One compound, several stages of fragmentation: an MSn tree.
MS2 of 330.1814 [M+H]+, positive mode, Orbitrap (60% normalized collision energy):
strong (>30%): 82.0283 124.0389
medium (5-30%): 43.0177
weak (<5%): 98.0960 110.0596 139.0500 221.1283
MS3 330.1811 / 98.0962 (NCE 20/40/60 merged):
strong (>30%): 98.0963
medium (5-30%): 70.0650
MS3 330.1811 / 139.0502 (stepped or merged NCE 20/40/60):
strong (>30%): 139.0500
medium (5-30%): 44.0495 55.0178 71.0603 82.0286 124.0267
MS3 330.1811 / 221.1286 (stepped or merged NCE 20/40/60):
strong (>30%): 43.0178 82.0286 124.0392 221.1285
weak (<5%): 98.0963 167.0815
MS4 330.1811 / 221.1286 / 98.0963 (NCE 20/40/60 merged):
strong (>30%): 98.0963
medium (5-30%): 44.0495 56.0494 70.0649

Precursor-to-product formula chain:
C18H24N3O3+, minus C12H12N2O3 gives C6H12N+
C18H24N3O3+, minus C12H17NO gives C6H7N2O2+
C18H24N3O3+, minus C6H7NO gives C12H17N2O2+, minus C6H5NO2 gives C6H12N+
Which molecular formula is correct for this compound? C18H23N3O3
Identify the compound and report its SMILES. Cc1cc(OCC2CCCN(C(=O)c3c(C)noc3C)C2)ccn1
